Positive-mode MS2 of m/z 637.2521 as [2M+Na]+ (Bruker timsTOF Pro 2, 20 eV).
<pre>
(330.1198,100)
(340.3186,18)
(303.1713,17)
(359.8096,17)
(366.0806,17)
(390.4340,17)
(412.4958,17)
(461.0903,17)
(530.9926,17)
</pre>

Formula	C18H17N3O2
